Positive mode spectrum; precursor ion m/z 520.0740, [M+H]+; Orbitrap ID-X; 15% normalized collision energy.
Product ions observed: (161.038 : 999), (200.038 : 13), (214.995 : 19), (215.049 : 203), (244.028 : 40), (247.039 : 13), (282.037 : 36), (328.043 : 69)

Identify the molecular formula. C16H21N7O7S3. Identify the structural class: Lactams / Beta lactams. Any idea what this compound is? Cefminox. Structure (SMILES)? COC1(NC(=O)CSCC(N)C(=O)O)C(=O)N2C(C(=O)O)=C(CSc3nnnn3C)CSC21.
